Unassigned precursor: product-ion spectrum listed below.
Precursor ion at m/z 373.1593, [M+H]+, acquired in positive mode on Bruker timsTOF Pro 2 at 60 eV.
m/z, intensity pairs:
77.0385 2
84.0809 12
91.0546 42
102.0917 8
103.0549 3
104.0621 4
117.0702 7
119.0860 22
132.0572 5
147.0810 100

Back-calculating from [M+H]+, 373.1593 - 1.0073 yields a neutral mass of 372.1520 Da.
Accurate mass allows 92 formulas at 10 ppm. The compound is C20H24N2O3S (+3.4 ppm, 10 rings plus double bonds).
Peak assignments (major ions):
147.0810 C10H11O+, loss of C10H14N2O2S
132.0572 C9H8O+, loss of C11H17N2O2S
119.0860 C9H11+, loss of C11H14N2O3S
117.0702 C9H9+, loss of C11H16N2O3S
104.0621 C8H8+, loss of C12H17N2O3S
103.0549 C8H7+, loss of C12H18N2O3S
102.0917 C5H12NO+, loss of C15H13NO2S
91.0546 C7H7+, loss of C13H18N2O3S; benzyl/tropylium
84.0809 C5H10N+, loss of C15H15NO3S; tetrahydropyridinium (piperidine type)
For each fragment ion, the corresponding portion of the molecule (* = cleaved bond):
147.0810 *C(=O)c1ccc(C(C)C)cc1
119.0860 *c1ccc(C(C)C)cc1
117.0702 *c1ccc(C(C)C)cc1
102.0917 *N1CCC(O)CC1
The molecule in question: N-[3-(4-hydroxypiperidine-1-carbonyl)thiophen-2-yl]-4-(propan-2-yl)benzamide (C20H24N2O3S), SMILES CC(C)c1ccc(C(=O)Nc2sccc2C(=O)N2CCC(O)CC2)cc1.
